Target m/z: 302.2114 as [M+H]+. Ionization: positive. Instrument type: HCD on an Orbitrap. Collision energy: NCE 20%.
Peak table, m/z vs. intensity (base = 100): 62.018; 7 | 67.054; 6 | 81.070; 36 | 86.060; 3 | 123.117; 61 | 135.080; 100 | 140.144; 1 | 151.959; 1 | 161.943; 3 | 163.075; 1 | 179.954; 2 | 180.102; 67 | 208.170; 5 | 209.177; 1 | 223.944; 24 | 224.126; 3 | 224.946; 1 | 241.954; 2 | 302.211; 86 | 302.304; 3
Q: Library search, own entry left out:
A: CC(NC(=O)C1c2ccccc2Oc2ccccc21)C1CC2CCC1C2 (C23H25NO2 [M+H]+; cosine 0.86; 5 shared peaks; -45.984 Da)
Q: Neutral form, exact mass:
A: 301.2042
Q: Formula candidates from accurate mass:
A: C19H27NO2 (-0.2 ppm), C14H28ClN5 (+2.7 ppm), C16H28FNO3 (-4.0 ppm), C12H24FN7O (+4.9 ppm); 7 CHNOPSFCl formulas within 5 ppm
Q: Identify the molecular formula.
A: C19H27NO2
Q: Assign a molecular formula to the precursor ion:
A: C19H28NO2+
Q: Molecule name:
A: N-(1-bicyclo[2.2.1]hept-2-ylethyl)-2-phenoxybutanamide
Q: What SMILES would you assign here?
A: CCC(Oc1ccccc1)C(=O)NC(C)C1CC2CCC1C2
